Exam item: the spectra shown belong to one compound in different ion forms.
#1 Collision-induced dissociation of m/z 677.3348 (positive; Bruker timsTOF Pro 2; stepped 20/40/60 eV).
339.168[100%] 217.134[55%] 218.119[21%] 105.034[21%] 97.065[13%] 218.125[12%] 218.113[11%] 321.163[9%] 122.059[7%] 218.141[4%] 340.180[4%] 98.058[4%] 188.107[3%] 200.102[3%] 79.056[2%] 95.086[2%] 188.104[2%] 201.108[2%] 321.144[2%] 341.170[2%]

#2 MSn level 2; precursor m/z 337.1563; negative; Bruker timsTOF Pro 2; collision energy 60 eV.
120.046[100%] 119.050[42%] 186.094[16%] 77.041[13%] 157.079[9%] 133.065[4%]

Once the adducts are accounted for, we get 338.1638 from 677.3348 as [2M+H]+; 338.1636 from 337.1563 as [M-H]-.
Question: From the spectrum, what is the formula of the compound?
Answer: C20H22N2O3
Question: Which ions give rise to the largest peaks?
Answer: from the [2M+H]+ precursor, 339.168 C20H23N2O3+, 218.119 C13H16NO2+, 217.134 C13H17N2O+, 105.034 C7H5O+, 97.065 C6H9O+
Question: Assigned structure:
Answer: O=C(NCC1(NC(=O)c2ccccc2)CCOCC1)c1ccccc1
